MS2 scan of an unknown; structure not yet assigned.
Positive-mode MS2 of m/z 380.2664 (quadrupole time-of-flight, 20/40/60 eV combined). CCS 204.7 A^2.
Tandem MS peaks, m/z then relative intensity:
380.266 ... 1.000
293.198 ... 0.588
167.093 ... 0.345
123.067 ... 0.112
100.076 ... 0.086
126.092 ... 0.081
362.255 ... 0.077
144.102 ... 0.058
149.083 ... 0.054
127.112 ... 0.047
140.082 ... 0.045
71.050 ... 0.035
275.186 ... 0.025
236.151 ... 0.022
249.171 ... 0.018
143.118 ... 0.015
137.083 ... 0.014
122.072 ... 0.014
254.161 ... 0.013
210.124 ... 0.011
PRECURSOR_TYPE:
[M+H]+
What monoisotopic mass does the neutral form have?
379.2583
What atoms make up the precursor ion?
C19H34N5O3+
State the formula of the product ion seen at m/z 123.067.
C5H7N4+
Which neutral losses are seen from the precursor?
C4H9NO (morpholine) to 293.198
Hallmark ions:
100.076 = methylene-morpholinium
Which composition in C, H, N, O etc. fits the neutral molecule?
C19H33N5O3
Which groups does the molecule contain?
alcohol; tertiary amine; aniline nitrogen; morpholine; pyrimidine
Write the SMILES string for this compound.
CC(C)C1OCCCC1Nc1cc(NCC(O)CN2CCOCC2)ncn1
